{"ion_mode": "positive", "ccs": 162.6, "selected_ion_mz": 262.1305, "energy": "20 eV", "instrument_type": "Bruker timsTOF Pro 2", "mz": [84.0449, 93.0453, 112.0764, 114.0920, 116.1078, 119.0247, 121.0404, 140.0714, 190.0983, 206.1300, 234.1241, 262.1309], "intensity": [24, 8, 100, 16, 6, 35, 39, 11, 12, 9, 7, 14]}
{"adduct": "[M+H]+", "formula": "C12H15N5O2", "groups": "amide; pyridine", "name": "2-methyl-4-{[1,2,3,4]tetrazolo[1,5-a]pyridine-6-carbonyl}-1,4-oxazepane", "smiles": "CC1CN(C(=O)c2ccc3nnnn3c2)CCCO1"}
